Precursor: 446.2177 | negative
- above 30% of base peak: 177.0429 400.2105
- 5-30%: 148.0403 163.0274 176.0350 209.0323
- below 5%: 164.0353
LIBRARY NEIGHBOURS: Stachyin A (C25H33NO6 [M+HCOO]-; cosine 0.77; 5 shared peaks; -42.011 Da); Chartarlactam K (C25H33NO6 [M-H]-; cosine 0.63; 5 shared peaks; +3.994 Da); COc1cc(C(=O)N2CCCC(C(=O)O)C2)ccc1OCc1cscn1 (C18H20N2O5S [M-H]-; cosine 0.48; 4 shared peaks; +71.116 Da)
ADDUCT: [M+HCOO]-
FORMULA: C23H31NO5
NEUTRAL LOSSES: CH2O2 (formic acid from the adduct) to 400.2105
NAME: Chartarlactam J
SMILES: CC1CCC2C(C)(C)C(O)C(O)CC2(C)C12Cc1c(O)cc3c(c1O2)CNC3=O
REPORTED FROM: Stachybotrys chartarum
INSTRUMENT: Orbitrap ID-X
COLLISION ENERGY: merged NCE 15/20/60
